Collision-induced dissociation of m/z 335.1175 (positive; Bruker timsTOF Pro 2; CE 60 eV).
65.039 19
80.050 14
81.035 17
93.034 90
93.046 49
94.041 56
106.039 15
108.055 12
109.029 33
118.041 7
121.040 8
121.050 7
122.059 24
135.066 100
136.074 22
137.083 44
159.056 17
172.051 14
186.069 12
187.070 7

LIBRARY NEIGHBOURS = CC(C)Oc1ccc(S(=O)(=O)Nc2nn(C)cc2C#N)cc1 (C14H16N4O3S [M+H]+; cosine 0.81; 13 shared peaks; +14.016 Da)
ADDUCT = [M+H]+
CANDIDATE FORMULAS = C15H18N4O3S (+0.8 ppm), C13H25Cl2FO4 (-3.5 ppm), C11H14N10OS (+8.8 ppm); 75 CHNOPSFCl formulas within 10 ppm
FORMULA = C15H18N4O3S
FRAGMENTS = 137.083 C6H9N4+; 135.066 C6H7N4+; 93.046 C5H5N2+; 93.034 C6H5O+; 65.039 C5H5+
RDBE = 9
SMILES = Cc1c(C#N)c(NS(=O)(=O)c2ccc(OC(C)C)cc2)nn1C
